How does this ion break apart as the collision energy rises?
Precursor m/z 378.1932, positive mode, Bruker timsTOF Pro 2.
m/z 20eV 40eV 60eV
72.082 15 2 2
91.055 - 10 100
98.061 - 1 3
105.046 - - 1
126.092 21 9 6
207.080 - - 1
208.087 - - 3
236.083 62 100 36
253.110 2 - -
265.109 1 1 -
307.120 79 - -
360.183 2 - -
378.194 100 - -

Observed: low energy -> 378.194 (C21H24N5O2+) base peak; high energy -> 91.055 (C7H7+) base peak.
1. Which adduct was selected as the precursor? [M+H]+
2. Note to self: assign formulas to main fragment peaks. 307.120 C17H15N4O2+, 236.083 C14H10N3O+, 126.092 C7H12NO+, 91.055 C7H7+, 72.082 C4H10N+
3. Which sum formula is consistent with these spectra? C21H23N5O2
4. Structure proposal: c1(C(=O)NCCC(=O)N2CCCC2)cnc2c(cnn2Cc2ccccc2)c1
